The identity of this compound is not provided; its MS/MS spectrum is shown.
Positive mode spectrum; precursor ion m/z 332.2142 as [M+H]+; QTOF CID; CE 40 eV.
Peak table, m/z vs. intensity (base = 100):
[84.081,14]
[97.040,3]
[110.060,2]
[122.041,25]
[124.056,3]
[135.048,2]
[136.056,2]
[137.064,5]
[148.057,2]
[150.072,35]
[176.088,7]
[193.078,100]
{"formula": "C19H26FN3O", "smiles": "O=C(NCC1(C2CC2)CC1)N1CCC(Nc2ccccc2F)CC1"}
